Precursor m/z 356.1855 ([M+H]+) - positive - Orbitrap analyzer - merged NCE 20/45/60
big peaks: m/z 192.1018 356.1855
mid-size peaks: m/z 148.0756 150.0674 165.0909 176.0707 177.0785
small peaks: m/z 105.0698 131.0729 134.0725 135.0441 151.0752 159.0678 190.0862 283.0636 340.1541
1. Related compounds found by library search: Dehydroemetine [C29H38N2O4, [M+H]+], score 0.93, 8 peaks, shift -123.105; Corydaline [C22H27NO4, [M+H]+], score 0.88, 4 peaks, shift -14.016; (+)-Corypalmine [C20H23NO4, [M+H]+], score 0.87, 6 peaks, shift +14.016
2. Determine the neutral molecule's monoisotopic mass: 355.1784
3. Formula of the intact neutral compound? C21H25NO4
4. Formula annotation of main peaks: 192.1018 C11H14NO2+, 177.0785 C10H11NO2+, 176.0707 C10H10NO2+, 165.0909 C10H13O2+, 150.0674 C9H10O2+
5. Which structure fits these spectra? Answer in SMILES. COc1cc2c(cc1OC)C1Cc3ccc(OC)c(OC)c3CN1CC2
6. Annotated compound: Rotundine
7. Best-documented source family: Papaveraceae
